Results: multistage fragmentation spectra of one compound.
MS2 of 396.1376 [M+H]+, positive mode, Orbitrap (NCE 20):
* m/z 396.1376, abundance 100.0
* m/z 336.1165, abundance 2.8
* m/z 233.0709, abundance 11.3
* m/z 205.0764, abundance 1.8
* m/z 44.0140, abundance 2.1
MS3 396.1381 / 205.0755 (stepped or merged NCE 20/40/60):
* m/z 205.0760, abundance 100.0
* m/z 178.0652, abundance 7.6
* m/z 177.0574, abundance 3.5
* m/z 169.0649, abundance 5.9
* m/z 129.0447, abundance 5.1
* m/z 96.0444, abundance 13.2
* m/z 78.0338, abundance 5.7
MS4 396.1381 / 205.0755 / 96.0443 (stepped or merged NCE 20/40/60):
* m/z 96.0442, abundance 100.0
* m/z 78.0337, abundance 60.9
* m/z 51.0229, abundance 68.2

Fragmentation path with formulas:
C21H22N3O3S+, minus C7H13NO3S gives C14H9N2+
- Best-fit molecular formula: C21H21N3O3S
- What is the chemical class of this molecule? Amino acids, peptides, and analogues
- Molecular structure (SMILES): COC(=O)C(CCSC)NC(=O)c1cc(-c2ccccn2)nc2ccccc12
